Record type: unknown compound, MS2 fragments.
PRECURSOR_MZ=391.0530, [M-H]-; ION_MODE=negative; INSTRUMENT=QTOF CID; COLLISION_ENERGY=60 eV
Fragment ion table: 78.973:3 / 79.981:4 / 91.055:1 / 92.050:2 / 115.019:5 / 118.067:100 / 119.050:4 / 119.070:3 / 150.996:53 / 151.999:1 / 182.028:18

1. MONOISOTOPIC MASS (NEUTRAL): 392.0598
2. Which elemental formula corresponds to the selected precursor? C18H16ClN2O4S-
3. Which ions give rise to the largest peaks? 182.028 C8H8NO2S-; 150.996 C8H4ClO-; 119.050 C8H7O-; 115.019 C8H3O-; 79.981 H2NO2S-
4. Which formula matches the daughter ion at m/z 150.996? C8H4ClO-
5. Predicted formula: C18H17ClN2O4S
6. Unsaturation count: 11
7. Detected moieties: amide; sulfonamide; benzene ring; furan; aryl chloride
8. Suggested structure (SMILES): CC(c1ccc(S(N)(=O)=O)cc1)N(C)C(=O)c1cc2cc(Cl)ccc2o1
